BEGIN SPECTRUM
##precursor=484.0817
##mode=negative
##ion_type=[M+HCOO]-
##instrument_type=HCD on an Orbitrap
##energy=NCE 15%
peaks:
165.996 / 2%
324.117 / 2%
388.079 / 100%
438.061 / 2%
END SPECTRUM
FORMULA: C19H19F2N3O3S2
SMILES: c1(C(=O)NCCn2nc(C)c(-c3ccsc3)c2C)ccccc1S(=O)(=O)C(F)F
